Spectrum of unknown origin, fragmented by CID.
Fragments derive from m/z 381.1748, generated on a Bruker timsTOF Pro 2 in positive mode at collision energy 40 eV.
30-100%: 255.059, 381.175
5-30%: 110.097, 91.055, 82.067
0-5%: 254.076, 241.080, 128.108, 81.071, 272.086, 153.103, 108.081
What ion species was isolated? [M+H]+
What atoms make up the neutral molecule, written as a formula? C21H24N4OS
2D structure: Cc1nn(Cc2ccccc2)c2sc(C(=O)NC3CN4CCC3CC4)cc12
Molecule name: N-{1-azabicyclo[2.2.2]octan-3-yl}-1-benzyl-3-methyl-1H-thieno[2,3-c]pyrazole-5-carboxamide
